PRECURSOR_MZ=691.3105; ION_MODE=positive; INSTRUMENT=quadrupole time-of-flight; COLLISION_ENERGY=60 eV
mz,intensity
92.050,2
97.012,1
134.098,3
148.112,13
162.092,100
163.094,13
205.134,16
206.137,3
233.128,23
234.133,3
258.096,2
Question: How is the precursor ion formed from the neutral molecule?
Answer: [2M+H]+
Question: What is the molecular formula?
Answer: C18H23N3O2S
Question: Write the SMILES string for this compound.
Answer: CC(C)Nc1cccc(C(=O)N(C)CC(=O)NCc2cccs2)c1
